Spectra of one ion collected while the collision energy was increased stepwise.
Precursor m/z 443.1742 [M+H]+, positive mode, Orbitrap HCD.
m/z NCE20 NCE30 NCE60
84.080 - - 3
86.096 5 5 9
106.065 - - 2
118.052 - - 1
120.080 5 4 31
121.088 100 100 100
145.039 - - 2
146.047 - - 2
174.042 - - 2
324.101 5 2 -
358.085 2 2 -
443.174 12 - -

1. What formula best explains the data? C22H26N4O4S
2. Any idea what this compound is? N,2-DIMETHYL-N-(4-METHYLPHENYL)-5-[4-(PIPERIDINE-1-CARBONYL)-1H-PYRAZOL-5-YL]FURAN-3-SULFONAMIDE
3. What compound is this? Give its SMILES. Cc1ccc(N(C)S(=O)(=O)c2cc(-c3[nH]ncc3C(=O)N3CCCCC3)oc2C)cc1
